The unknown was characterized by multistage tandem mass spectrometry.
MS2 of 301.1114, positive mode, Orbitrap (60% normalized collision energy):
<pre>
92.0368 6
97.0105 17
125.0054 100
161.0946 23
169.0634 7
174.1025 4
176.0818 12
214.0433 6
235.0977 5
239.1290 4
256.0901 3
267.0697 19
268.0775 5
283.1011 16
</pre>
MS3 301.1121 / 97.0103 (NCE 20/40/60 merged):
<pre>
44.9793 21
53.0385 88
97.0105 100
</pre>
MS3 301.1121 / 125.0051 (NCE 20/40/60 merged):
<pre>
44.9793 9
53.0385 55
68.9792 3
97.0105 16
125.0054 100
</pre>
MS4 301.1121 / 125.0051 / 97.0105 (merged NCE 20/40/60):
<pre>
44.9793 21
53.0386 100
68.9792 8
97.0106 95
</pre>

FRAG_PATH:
C15H17N4OS+, minus C10H12N4O gives C5H5S+
C15H17N4OS+, minus C9H12N4 gives C6H5OS+, minus CO gives C5H5S+
{"adduct": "[M+H]+", "formula": "C15H16N4OS", "smiles": "Cc1ccsc1C(=O)Nc1cccn2nc(C(C)C)nc12", "name": "3-METHYL-N-[2-(PROPAN-2-YL)-[1,2,4]TRIAZOLO[1,5-A]PYRIDIN-8-YL]THIOPHENE-2-CARBOXAMIDE"}
